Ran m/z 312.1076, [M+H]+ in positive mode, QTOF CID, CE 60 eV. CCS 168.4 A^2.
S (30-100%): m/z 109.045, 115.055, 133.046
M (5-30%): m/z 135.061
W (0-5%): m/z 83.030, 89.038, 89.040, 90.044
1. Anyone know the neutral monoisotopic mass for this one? 311.0991
2. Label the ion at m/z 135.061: C9H8F+
3. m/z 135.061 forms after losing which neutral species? C6H11NO3S
4. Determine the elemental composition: C15H18FNO3S
5. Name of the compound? 1-(3-fluorophenyl)-N-[(2S,3S)-2-methyl-1,1-dioxo-1lambda6-thiolan-3-yl]cyclopropane-1-carboxamide
6. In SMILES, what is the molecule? CC1C(NC(=O)C2(c3cccc(F)c3)CC2)CCS1(=O)=O
